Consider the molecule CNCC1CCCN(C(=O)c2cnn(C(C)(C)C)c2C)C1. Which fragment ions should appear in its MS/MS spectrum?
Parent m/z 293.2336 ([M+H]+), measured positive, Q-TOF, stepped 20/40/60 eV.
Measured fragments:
109.041:100[C5H5N2O+] 129.139:2[C7H17N2+] 155.119:2[C8H15N2O+] 165.103:15[C9H13N2O+] 206.130:3[C11H16N3O+] 237.172:18[C12H21N4O+] 262.192:3[C15H24N3O+] 293.234:55[C16H29N4O+]
